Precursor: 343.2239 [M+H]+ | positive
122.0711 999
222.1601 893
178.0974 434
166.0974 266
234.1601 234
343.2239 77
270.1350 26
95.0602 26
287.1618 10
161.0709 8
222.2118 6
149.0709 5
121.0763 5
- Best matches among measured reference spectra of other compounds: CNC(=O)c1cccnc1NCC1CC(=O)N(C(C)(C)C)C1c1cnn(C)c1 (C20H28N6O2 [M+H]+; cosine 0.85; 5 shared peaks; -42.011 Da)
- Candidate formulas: C18H26N6O (-0.5 ppm), C18H34N2S2 (+0.8 ppm), C13H26F4N6 (+3.3 ppm); 12 CHNOPSFCl formulas within 5 ppm
- Elemental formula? C18H26N6O
- Deduce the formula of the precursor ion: C18H27N6O+
- Structure, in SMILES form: N(CC1CC(=O)N(C(C)(C)C)C1c1cnn(C)c1)c1ncc(C)cn1
- Which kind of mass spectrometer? Orbitrap ID-X
- Energy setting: NCE 20
